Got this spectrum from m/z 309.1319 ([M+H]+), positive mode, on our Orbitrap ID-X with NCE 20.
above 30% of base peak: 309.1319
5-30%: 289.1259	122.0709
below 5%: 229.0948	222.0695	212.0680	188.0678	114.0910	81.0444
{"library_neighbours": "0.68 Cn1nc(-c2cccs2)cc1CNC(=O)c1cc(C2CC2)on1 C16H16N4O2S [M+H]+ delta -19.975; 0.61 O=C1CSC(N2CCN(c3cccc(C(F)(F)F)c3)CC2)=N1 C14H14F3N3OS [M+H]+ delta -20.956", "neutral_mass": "308.1249", "formula": "C15H15F3N4", "fragments": "289.1259 C15H15F2N4+; 122.0709 C6H8N3+", "smiles": "FC(F)(F)c1cccc(N2CCN(c3cnccn3)CC2)c1", "name": "2-{4-[3-(trifluoromethyl)phenyl]piperazin-1-yl}pyrazine"}
